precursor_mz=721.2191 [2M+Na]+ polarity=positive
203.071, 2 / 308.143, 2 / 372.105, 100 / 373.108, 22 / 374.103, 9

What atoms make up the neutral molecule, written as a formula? C18H20FNO3S. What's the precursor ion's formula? C36H40F2N2NaO6S2+. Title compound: N-[(2-fluorophenyl)methyl]-N-methyl-2-[(2-methylphenyl)methanesulfonyl]acetamide. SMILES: Cc1ccccc1CS(=O)(=O)CC(=O)N(C)Cc1ccccc1F. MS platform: Bruker timsTOF Pro 2. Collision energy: 40 eV. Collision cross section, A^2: 262.0.
